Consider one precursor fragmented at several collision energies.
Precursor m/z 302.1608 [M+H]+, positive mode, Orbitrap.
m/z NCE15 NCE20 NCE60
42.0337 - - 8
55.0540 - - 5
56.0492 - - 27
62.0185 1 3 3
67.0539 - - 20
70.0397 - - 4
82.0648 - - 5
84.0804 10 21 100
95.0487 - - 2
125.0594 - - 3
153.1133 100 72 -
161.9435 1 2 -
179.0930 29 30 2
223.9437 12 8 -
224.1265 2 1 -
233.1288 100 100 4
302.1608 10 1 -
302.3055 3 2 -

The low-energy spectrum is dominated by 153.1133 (C7H13N4+), the high-energy spectrum by 84.0804 (C5H10N+).
{"fragments": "233.1288 C13H17N2O2+, 179.0930 C8H11N4O+, 153.1133 C7H13N4+, 84.0804 C5H10N+, 67.0539 C5H7+, 56.0492 C3H6N+", "formula": "C15H19N5O2", "smiles": "COc1cccc(NC(=O)N2CCCC2Cn2cncn2)c1"}
